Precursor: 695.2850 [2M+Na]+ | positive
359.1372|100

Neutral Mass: 336.1474
Formula: C20H20N2O3
Precursor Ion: C40H40N4NaO6+
Fragments: 359.1372 C20H20N2NaO3+
Instrument: Bruker timsTOF Pro 2
Collision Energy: 40 eV
Ccs: 256.6
